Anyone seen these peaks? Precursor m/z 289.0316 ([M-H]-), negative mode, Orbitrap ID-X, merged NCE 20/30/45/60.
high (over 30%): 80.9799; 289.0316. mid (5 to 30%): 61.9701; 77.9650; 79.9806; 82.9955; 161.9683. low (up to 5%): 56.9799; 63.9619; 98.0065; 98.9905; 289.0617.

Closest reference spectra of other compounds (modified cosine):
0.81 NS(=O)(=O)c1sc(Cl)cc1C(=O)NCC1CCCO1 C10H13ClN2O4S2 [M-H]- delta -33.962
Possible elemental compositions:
C7H12F2N2O6S (+1.6 ppm), C10H14N2O4S2 (-2.1 ppm), C15H12Cl2N2 (+3.9 ppm); 33 CHNOPSFCl formulas within 5 ppm
Empirical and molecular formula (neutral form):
C10H14N2O4S2
Formula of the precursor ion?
C10H13N2O4S2-
Which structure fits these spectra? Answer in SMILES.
CC1(NC(=O)c2csc(S(N)(=O)=O)c2)CCOC1
